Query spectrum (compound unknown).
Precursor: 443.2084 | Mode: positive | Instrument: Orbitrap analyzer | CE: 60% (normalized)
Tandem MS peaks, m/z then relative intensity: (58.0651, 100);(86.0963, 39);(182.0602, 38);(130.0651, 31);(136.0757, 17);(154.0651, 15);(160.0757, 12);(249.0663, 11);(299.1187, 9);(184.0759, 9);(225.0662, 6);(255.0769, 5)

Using [M+H]+, the arithmetic 443.2084 - 1.0073 gives 442.2011 Da for M.
5 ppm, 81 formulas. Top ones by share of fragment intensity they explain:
C19H26N10OS -0.1 ppm, 97%
C23H27FN4O4 -1.2 ppm, 97%
C26H26N4O3 +1.4 ppm, 100%
C24H31N2O4P -2.3 ppm, 97%
Fragment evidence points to C26H26N4O3; deviation +1.4 ppm, 16 rings plus double bonds.
Here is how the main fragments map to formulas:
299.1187 C20H15N2O+, loss of C6H12N2O2
249.0663 C15H9N2O2+, loss of C11H18N2O
160.0757 C10H10NO+, loss of C16H17N3O2
154.0651 C11H8N+, loss of C15H19N3O3
130.0651 C9H8N+, loss of C17H19N3O3; indolylmethyl (quinolinium)
86.0963 C5H12N+, loss of C21H15N3O3
58.0651 C3H8N+, loss of C23H19N3O3; dimethyliminium
Output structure COc1ccc2c(c1)c(C1=C(c3c[nH]c4ccccc34)C(=O)NC1=O)cn2CCCN(C)C, formula C26H26N4O3.
To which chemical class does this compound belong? Indoles and derivatives / N-alkylindoles
